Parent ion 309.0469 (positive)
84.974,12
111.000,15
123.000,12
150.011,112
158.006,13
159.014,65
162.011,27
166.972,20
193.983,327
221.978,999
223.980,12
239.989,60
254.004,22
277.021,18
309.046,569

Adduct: [M+H]+. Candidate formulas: C13H18Cl2O2S (-2.7 ppm), C14H13ClN2O2S (+3.2 ppm), C9H13N2O8P (-4.3 ppm), C12H15ClFO4P (+5.1 ppm); 88 CHNOPSFCl formulas within 10 ppm. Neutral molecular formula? C14H13ClN2O2S. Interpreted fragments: 221.978 C10H5ClNOS+; 193.983 C9H5ClNS+; 159.014 C9H5NS+. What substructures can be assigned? amide; methoxy; benzene ring; thiazole; aryl chloride. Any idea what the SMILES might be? COC1CN(C(=O)c2csc(-c3ccccc3Cl)n2)C1. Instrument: Bruker timsTOF Pro 2. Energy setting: stepped 20/40/60 eV.
